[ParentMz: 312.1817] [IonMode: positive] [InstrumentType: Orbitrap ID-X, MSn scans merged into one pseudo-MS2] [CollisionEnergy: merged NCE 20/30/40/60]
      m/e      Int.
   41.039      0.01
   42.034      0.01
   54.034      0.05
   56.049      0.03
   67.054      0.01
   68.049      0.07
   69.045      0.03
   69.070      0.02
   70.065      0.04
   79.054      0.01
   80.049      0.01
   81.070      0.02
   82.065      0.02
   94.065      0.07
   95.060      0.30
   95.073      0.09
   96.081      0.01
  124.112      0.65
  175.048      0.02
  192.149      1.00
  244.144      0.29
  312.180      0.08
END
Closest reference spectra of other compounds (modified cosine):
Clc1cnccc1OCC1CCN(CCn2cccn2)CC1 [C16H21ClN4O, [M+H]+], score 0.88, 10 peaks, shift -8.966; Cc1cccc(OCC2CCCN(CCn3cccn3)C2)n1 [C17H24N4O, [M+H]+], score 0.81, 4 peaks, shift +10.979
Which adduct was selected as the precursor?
[M+H]+
Formula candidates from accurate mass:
C17H21N5O (-0.6 ppm), C9H25N7O3S (+1.5 ppm), C12H21F4N5 (+3.6 ppm); 10 CHNOPSFCl formulas within 5 ppm
What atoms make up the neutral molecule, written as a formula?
C17H21N5O
Unsaturation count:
10
Groups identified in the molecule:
tertiary amine, nitrile, pyridine, piperidine, pyrazole
Give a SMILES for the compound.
n1ccc(C#N)cc1OCC1CCN(CCn2cccn2)CC1
